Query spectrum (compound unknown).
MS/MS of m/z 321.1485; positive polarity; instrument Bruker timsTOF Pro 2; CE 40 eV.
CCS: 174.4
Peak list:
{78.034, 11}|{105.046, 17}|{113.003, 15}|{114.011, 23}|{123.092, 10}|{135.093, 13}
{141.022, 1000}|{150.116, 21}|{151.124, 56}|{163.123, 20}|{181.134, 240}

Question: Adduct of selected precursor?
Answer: [M+H]+
Question: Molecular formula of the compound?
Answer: C16H21ClN4O
Question: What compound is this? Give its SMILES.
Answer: Cc1nn(C)c(C)c1C1OCCC1CNc1ccncc1Cl
